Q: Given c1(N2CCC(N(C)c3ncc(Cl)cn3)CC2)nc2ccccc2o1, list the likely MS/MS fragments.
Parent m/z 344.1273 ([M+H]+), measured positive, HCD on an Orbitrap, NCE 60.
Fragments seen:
55.0541,0.02; 147.0552,1.00; 173.0711,0.22; 201.1024,0.07
